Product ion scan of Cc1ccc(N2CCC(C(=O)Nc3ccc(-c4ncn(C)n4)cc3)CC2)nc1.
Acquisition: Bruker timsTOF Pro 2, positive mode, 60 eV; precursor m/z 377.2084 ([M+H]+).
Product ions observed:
92.050 : 40 [C6H6N+]
94.065 : 6 [C6H8N+]
109.076 : 8 [C6H9N2+]
121.077 : 100 [C7H9N2+]
133.077 : 6 [C8H9N2+]
146.084 : 7 [C9H10N2+]
147.092 : 34 [C9H11N2+]
159.092 : 7 [C10H11N2+]
173.083 : 13 [C9H9N4+]
173.107 : 16 [C11H13N2+]
175.123 : 7 [C11H15N2+]
185.108 : 9 [C12H13N2+]
